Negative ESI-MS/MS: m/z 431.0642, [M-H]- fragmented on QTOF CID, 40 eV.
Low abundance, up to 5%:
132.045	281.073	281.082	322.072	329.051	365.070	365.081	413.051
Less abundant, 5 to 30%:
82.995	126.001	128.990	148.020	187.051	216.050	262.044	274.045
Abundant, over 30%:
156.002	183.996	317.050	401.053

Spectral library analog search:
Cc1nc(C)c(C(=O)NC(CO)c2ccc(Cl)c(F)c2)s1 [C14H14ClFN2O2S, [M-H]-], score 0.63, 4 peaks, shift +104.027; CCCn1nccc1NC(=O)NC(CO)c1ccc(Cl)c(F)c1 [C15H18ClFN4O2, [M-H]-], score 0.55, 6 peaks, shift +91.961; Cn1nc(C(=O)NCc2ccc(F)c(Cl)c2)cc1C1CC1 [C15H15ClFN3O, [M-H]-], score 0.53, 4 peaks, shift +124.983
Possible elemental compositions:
C21H18ClFN2O3S (+0.9 ppm), C12H19Cl2FN6O6 (-2.9 ppm), C10H20F3N2O11P (-9.7 ppm); 335 CHNOPSFCl formulas within 10 ppm
Chemical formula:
C21H18ClFN2O3S
Annotate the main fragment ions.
401.053 C20H15ClFN2O2S-, 317.050 C16H11ClFN2O2-, 274.045 C15H10ClFNO-, 262.044 C14H10ClFNO-, 156.002 C7H4ClFN-
Report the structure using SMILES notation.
O=C(NC(CO)c1ccc(Cl)c(F)c1)c1ccc(CNC(=O)c2cccs2)cc1
